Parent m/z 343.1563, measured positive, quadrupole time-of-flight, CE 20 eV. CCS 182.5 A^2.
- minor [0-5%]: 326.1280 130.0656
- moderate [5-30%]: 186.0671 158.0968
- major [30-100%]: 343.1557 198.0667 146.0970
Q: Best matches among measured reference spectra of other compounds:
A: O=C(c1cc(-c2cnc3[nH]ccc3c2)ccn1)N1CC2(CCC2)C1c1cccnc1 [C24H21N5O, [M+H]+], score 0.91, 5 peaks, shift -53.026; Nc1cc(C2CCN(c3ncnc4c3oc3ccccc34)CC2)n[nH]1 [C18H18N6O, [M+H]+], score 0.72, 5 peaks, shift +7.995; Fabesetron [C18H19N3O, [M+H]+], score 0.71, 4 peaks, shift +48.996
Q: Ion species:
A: [M+H]+
Q: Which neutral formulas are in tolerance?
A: C18H19FN4O2 (-0.5 ppm), C21H18N4O (+2.8 ppm), C11H24FN4O5P (+6.4 ppm), C14H25ClF2N2O3 (-9.2 ppm); 52 CHNOPSFCl formulas within 10 ppm
Q: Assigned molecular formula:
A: C21H18N4O
Q: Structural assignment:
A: c1cncc(C2N(c3ncnc4c3oc3ccccc34)CC23CCC3)c1
